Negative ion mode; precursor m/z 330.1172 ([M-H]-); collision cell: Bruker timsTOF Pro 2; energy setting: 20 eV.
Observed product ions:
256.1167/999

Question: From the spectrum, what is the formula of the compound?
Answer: C18H21NO3S
Question: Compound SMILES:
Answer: Cc1ccccc1C(C(=O)O)N1CC(CO)C(c2ccsc2)C1
